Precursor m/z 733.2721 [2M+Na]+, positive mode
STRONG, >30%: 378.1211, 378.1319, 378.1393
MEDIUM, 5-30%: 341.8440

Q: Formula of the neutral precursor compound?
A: C20H21NO5
Q: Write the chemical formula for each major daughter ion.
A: 378.1319 C20H21NNaO5+
Q: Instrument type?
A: Bruker timsTOF Pro 2
Q: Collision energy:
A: 40 eV
Q: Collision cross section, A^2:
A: 275.2
